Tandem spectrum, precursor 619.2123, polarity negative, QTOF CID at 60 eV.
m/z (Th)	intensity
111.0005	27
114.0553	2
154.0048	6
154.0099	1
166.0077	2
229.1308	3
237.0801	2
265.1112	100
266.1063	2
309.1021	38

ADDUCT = [2M-H]-
FORMULA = C15H19ClN2O3
SMILES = CC(C(=O)O)N1CCCN(C(=O)c2ccc(Cl)cc2)CC1
NAME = 2-[4-(4-chlorobenzoyl)-1,4-diazepan-1-yl]propanoic acid
